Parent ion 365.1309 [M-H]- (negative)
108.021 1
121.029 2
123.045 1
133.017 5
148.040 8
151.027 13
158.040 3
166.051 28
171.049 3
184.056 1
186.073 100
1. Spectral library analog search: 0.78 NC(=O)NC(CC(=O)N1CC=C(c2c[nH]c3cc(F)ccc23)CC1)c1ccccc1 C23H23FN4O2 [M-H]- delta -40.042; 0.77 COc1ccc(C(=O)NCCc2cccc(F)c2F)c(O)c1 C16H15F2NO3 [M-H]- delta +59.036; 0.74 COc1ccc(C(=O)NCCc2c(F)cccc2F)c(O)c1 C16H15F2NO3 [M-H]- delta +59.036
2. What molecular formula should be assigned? C21H19FN2O3
3. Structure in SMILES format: COc1ccc(C(=O)N2CC=C(c3c[nH]c4cc(F)ccc34)CC2)c(O)c1
4. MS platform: Bruker timsTOF Pro 2
5. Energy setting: 40 eV
6. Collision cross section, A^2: 208.9
